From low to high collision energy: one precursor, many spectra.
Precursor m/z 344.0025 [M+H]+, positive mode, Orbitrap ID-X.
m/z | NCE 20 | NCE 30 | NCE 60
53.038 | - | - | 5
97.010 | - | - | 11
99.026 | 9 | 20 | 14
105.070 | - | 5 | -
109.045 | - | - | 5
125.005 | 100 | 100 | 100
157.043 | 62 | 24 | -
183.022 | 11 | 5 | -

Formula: C13H11Cl2N3O2S
Smiles: Cc1ccsc1C(=O)NNC(=O)Nc1ccc(Cl)c(Cl)c1
